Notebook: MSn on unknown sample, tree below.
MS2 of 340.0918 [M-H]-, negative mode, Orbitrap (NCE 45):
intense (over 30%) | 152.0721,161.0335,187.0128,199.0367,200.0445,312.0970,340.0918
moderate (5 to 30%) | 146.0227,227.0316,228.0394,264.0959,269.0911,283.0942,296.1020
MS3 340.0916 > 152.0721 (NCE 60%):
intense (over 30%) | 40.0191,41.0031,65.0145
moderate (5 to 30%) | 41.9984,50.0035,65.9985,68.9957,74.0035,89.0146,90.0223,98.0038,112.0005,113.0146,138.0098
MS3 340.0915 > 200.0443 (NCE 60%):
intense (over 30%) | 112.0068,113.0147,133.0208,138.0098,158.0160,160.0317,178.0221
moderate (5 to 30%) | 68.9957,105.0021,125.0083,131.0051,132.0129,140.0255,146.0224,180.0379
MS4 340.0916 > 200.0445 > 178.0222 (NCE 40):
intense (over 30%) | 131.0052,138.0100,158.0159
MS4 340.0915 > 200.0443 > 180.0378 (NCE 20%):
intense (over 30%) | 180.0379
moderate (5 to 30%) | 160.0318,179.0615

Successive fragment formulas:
C15H13F3N3O3- -(C7H3F3N2O)-> C8H10NO2-
- Deduce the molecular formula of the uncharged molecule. C15H14F3N3O3
- Write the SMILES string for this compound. C1CC(c2nc(C(=O)Nc3ccc(C(F)(F)F)nc3)co2)CCO1
